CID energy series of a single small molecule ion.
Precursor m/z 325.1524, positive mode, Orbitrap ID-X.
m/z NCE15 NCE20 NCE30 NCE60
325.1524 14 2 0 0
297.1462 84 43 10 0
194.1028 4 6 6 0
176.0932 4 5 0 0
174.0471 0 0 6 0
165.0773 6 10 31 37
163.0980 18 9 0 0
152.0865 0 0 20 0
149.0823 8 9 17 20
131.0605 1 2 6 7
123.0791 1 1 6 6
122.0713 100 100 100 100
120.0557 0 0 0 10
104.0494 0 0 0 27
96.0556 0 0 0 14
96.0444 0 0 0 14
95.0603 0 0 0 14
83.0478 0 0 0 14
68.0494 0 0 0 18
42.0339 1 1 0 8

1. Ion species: [M+H]+
2. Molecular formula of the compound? C15H16N8O
3. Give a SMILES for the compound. O=C(Cn1nnc(-c2ccccc2)n1)NC1CCc2ncnn2C1
